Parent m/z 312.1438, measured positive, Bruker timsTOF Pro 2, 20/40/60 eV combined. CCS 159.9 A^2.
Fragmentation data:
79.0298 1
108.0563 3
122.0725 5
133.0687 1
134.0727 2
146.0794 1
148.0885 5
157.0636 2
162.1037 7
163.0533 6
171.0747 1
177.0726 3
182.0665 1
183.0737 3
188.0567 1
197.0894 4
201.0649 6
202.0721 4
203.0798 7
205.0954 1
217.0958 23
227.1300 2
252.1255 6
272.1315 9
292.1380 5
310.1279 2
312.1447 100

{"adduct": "[M+H]+", "neutral_mass": "311.1358", "precursor_ion": "C14H17F3N5+", "fragments": "272.1315 C14H15FN5+; 217.0958 C10H12F3N2+; 162.1037 C9H12N3+", "formula": "C14H16F3N5", "smiles": "Cn1cc(C(F)(F)F)nc1C1CCCN(c2ncccn2)C1"}
